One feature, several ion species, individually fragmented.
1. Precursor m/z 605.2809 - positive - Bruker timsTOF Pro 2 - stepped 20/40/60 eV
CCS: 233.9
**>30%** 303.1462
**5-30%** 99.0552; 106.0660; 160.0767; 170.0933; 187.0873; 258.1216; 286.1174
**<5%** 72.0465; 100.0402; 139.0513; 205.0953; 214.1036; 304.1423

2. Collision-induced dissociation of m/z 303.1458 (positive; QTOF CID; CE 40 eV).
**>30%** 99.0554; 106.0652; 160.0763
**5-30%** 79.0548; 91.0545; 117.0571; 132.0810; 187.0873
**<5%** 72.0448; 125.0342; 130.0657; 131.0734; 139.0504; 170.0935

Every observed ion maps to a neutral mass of 302.1368 from 605.2809 as [2M+H]+, 302.1385 from 303.1458 as [M+H]+.
{"formula": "C15H18N4O3", "fragments": "from the [2M+H]+ precursor, 303.1462 C15H19N4O3+; 286.1174 C15H16N3O3+; 170.0933 C7H12N3O2+; 106.0660 C7H8N+; 99.0552 C4H7N2O+", "name": "2-amino-N-methyl-N-{[(5-methyl-1,2-oxazol-3-yl)carbamoyl]methyl}-2-phenylacetamide", "smiles": "Cc1cc(NC(=O)CN(C)C(=O)C(N)c2ccccc2)no1"}
